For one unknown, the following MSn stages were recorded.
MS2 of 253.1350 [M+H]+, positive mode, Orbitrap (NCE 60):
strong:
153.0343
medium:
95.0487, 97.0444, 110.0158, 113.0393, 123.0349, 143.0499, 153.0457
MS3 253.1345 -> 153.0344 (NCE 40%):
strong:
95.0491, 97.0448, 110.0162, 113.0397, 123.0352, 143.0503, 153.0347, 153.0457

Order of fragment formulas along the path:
C13H18FN2O2+ -(C5H12N2)-> C8H6FO2+
1. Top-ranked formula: C13H17FN2O2
2. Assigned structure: COc1ccc(C(=O)NCC2(CN)CC2)cc1F
